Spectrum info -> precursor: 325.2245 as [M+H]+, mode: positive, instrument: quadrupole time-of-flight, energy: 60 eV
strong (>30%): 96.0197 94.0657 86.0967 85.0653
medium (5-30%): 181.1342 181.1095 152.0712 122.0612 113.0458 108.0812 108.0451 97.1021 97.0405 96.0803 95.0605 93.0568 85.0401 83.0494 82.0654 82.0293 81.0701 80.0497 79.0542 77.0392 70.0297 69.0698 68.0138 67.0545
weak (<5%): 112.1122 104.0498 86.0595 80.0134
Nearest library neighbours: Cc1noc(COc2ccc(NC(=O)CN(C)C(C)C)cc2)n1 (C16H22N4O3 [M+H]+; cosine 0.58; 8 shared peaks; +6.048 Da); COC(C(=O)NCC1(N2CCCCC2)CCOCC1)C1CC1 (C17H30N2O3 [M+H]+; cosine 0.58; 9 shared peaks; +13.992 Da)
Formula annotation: C16H28N4O3
What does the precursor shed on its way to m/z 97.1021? C9H16N4O3
What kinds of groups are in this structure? amide; methoxy
Elucidated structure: COCCC(NC(=O)c1cn(C2CCOCC2)nn1)C(C)(C)C
